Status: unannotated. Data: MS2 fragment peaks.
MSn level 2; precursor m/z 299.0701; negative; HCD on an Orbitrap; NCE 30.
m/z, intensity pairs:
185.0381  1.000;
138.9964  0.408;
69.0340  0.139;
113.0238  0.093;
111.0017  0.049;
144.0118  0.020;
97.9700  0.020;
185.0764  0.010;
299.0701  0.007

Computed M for [M-H]-: 299.0701 + 1.0073 = 300.0774
29 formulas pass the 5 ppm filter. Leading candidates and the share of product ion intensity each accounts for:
C11H18ClFO6 -0.7 ppm, 97%
C7H17ClN6O3S +0.8 ppm, 76%
C10H18F2N2O2S2 -1.3 ppm, 76%
C12H16N2O5S -2.1 ppm, 99%
Only C12H16N2O5S explains m/z 144.0118, assigning it to C5H6NO2S-; C11H18ClFO6 does not.
Formula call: C12H16N2O5S | -2.1 ppm | RDBE 6
Explaining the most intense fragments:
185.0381 C7H9N2O2S-, loss of C5H6O3
138.9964 C5H3N2OS-, loss of C7H12O4
113.0238 C5H5O3-, loss of C7H10N2O2S
111.0017 C4H3N2S-, loss of C8H12O5
69.0340 C4H5O-, loss of C8H10N2O4S
So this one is 5-{[5-(ethoxycarbonyl)-4-methyl-1,3-thiazol-2-yl]amino}-5-oxopentanoic acid, C12H16N2O5S, with SMILES CCOC(=O)c1sc(NC(=O)CCCC(=O)O)nc1C.
